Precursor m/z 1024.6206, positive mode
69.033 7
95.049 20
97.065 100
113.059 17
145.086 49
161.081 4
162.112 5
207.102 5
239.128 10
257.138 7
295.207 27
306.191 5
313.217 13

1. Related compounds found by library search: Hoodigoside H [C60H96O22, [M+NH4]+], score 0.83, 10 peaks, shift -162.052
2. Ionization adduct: [M+NH4]+
3. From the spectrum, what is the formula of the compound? C54H86O17
4. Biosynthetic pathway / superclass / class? Terpenoids > Steroids
5. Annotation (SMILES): CC=C(C)C(=O)OC1CC2C(CC=C3CC(OC4CC(OC)C(OC5CC(OC)C(OC6CC(OC)C(OC7CC(OC)C(O)C(C)O7)C(C)O6)C(C)O5)C(C)O4)CCC32C)C2(O)CCC(C(C)=O)C12C
6. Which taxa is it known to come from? Hoodia gordonii
7. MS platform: Orbitrap ID-X
8. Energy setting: NCE 20
